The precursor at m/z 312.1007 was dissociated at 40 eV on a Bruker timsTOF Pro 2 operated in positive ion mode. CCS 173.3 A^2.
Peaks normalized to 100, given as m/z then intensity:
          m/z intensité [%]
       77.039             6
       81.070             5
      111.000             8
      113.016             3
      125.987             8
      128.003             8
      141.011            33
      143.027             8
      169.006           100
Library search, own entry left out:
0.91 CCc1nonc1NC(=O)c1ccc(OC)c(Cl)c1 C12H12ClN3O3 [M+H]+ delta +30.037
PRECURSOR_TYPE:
[M+H]+
Identify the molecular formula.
C15H18ClNO4
Diagnostic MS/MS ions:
77.039 = phenyl
Structure, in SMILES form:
COc1cc(C(=O)NC2CCC(C(=O)O)CC2)ccc1Cl
